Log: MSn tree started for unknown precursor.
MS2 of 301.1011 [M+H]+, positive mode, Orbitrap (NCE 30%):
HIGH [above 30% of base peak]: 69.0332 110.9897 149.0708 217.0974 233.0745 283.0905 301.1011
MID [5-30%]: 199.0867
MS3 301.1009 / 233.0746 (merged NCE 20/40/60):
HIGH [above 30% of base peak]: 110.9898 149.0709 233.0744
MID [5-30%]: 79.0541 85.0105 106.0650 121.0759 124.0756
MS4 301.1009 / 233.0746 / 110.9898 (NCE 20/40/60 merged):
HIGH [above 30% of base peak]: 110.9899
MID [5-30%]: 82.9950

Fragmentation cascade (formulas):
C16H17N2O2S+, minus C4H4O gives C12H13N2OS+, minus C7H10N2 gives C5H3OS+
FORMULA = C16H16N2O2S
SMILES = c1(NC(=O)c2cccs2)cccc(NC(=O)C2CC2)c1C
